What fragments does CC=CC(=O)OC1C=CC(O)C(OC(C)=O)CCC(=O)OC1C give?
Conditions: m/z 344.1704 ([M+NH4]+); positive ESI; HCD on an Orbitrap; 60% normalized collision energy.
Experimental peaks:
	121.065   100
	69.033   95 C4H5O+
	85.028   87 C4H5O2+
	79.054   72
	97.065   58
	93.070   56
	43.018   39 C2H3O+
	95.049   34
	55.018   31 C3H3O+
	91.054   29
	83.049   27
	135.080   23 C9H11O+
